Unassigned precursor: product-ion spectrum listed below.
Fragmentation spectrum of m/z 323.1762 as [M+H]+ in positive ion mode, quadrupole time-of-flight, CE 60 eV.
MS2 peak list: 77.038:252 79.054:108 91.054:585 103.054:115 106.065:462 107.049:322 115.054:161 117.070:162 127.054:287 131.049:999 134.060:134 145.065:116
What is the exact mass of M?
322.1681
Propose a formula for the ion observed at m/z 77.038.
C6H5+
Mass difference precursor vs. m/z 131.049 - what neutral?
C11H16N2O
Are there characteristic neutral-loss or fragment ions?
91.054 = benzyl/tropylium, 77.038 = phenyl
Which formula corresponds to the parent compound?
C20H22N2O2
IHD?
11
What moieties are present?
amide, benzene ring, pyridine
In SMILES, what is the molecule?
O=C(CCc1ccccn1)NC1CC2(CCC2)Oc2ccccc21
